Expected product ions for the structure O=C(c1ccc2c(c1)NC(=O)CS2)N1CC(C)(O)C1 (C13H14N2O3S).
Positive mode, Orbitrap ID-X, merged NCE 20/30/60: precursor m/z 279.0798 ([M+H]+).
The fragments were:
43.0178 25
114.0550 22
122.0055 591
135.0440 56
164.0162 40
182.0267 172
192.0114 999
279.0802 579
